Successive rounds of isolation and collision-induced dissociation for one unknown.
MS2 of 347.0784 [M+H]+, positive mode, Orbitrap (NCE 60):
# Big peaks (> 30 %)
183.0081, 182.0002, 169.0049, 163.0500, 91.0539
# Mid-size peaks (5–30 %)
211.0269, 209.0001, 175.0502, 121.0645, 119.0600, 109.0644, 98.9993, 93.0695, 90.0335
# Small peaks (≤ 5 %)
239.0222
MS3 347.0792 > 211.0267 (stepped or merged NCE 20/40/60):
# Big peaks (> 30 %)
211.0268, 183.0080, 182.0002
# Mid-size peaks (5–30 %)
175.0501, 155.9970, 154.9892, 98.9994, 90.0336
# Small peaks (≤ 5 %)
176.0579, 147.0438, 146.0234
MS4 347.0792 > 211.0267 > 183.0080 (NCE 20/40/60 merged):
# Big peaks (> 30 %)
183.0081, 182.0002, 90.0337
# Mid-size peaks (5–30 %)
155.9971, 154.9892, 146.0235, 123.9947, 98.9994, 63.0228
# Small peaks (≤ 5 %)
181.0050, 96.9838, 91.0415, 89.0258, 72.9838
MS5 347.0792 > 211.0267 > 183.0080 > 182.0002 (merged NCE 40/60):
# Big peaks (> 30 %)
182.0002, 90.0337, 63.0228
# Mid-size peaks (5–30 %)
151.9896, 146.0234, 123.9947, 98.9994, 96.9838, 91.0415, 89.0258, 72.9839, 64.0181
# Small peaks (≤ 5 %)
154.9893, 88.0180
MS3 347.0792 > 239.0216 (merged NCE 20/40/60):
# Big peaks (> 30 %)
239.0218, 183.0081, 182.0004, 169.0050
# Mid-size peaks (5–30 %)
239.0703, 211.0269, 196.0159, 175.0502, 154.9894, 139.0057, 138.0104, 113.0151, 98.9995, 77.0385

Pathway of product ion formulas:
C17H16ClN2O4+ -(C8H8O2)-> C9H8ClN2O2+ -(CH2N)-> C8H6ClNO2+ -(H)-> C8H5ClNO2+
C17H16ClN2O4+ -(C7H8O)-> C10H8ClN2O3+
FORMULA: C17H15ClN2O4
SMILES: Cc1ccc(OCC(=O)NN=Cc2cc3c(cc2Cl)OCO3)cc1
NAME: N'-[(6-chloro-1,3-benzodioxol-5-yl)methylene]-2-(4-methylphenoxy)acetohydrazide
